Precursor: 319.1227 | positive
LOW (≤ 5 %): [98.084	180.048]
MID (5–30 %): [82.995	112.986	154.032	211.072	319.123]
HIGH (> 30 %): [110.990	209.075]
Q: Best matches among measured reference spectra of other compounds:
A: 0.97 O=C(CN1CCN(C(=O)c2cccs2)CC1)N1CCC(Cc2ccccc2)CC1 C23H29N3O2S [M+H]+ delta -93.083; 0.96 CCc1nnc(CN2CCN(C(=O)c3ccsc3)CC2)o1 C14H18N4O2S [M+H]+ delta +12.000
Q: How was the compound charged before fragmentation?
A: [M+H]+
Q: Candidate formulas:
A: C15H18N4O2S (+1.2 ppm), C12H25ClFO4P (-2.8 ppm), C14H22O6S (+5.4 ppm); 58 CHNOPSFCl formulas within 10 ppm
Q: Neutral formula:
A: C15H18N4O2S
Q: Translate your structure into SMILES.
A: O=C(c1ccsc1)N1CCN(Cc2nnc(C3CC3)o2)CC1
Q: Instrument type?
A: Bruker timsTOF Pro 2
Q: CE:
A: 20/40/60 eV combined
Q: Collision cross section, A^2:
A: 177.8
